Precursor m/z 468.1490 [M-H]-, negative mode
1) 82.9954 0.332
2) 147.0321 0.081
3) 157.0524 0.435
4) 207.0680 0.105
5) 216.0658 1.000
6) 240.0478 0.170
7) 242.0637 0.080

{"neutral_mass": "469.1559", "candidate_formulas": "C25H27NO6S (+0.8 ppm), C26H28FNO2S2 (+3.7 ppm), C22H24F4N3O2P (+4.4 ppm), C13H22ClF6N9O (+4.8 ppm); 138 CHNOPSFCl formulas within 5 ppm", "formula": "C25H27NO6S", "fragments": "240.0478 C14H10NOS-; 216.0658 C12H10NO3-; 82.9954 C4H3S-", "class": "Phenylquinolines", "groups": "ester, ketone, methoxy, benzene ring, thiophene", "smiles": "COC(=O)C1=C(C)NC2=C(C(=O)CC(c3cccs3)C2)C1c1ccc(OC)c(OC)c1OC", "instrument": "Orbitrap ID-X", "collision_energy": "NCE 60"}
